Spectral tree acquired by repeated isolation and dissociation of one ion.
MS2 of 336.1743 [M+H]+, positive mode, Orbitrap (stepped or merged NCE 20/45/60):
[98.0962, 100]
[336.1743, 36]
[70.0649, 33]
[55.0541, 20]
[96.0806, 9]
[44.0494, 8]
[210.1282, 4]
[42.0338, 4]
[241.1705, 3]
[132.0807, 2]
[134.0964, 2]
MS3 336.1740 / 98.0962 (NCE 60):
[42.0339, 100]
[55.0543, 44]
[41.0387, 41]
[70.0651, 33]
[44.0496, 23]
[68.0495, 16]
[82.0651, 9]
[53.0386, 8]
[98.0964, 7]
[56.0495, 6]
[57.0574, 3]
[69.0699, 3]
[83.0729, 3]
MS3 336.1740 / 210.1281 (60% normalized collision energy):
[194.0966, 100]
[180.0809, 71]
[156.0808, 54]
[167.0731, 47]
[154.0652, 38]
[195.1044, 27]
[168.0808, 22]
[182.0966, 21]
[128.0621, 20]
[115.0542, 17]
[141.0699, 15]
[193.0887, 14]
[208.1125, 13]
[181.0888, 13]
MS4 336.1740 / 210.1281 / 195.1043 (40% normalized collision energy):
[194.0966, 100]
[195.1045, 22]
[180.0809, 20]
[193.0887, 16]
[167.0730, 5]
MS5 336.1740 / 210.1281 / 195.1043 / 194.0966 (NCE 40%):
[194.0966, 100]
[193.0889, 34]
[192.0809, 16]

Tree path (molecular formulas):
C17H26N3O2S+, minus C11H14N2O2S gives C6H12N+
C17H26N3O2S+, minus C2H10N2O2S gives C15H16N+, minus CH3 gives C14H13N+, minus H gives C14H12N+
{"formula": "C17H25N3O2S", "class": "Indoles and derivatives / Indoles", "smiles": "CNS(=O)(=O)CCc1ccc2[nH]cc(C3CCN(C)CC3)c2c1", "name": "naratriptan"}
